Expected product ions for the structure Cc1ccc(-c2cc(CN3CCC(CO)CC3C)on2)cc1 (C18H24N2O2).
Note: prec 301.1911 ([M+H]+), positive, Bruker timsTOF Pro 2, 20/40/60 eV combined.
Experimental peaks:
moz <- c(91.0551, 95.0861, 118.0663, 142.1236, 144.0821, 168.1028, 172.0766, 301.1918)
relInt <- c(4, 4, 4, 100, 3, 6, 11, 65)
assignment <- c("C7H7+", "C7H11+", "C8H8N+", "C8H16NO+", "C10H10N+", NA, "C11H10NO+", "C18H25N2O2+")
CCS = 179.0
